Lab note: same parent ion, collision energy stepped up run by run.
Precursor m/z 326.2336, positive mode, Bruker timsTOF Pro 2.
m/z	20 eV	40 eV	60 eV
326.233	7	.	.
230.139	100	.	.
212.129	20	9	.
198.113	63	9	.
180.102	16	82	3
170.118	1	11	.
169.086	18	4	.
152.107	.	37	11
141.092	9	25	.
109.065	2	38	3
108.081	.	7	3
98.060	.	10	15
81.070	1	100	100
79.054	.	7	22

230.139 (C11H20NO4+) rules the low-energy spectrum, and 81.070 (C6H9+) rules the high-energy one.
Question: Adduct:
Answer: [M+H]+
Question: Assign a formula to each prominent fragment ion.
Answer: 230.139 C11H20NO4+; 212.129 C11H18NO3+; 198.113 C10H16NO3+; 180.102 C10H14NO2+; 170.118 C9H16NO2+; 169.086 C9H13O3+; 152.107 C9H14NO+; 141.092 C8H13O2+
Question: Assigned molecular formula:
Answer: C18H31NO4
Question: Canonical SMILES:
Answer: COC(=O)C1CCC(C(=O)NCCOC2CCCCCC2)CC1
